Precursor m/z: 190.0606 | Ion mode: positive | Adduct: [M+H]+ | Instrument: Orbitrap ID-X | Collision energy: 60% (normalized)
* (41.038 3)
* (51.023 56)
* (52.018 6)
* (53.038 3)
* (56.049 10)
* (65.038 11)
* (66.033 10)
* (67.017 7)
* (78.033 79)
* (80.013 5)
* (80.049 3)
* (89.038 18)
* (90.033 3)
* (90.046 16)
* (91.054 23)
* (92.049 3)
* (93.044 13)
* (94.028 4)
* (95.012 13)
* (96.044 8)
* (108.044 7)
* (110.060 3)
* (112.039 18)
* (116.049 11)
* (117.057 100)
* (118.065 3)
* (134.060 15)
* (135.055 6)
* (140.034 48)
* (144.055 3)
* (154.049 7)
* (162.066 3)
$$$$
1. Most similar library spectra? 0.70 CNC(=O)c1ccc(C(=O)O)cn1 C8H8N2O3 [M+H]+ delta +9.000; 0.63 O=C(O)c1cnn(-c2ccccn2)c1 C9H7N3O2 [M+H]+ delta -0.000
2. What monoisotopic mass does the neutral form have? 189.0538
3. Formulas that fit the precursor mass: C6H11ClF3N (+0.6 ppm), C9H7N3O2 (-2.7 ppm)
4. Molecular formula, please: C9H7N3O2
5. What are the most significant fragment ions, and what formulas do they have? 108.044 C6H6NO+, 96.044 C5H6NO+, 78.033 C5H4N+
6. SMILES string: O=C(O)c1ccc(-n2cccn2)nc1
